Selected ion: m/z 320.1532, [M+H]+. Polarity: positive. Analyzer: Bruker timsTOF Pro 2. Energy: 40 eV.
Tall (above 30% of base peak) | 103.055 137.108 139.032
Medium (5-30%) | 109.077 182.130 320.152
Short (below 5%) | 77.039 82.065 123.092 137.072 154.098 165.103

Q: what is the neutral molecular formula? C17H22ClN3O. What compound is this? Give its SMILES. CCn1nc(C)c(CC(=O)NC(C)c2ccc(Cl)cc2)c1C.
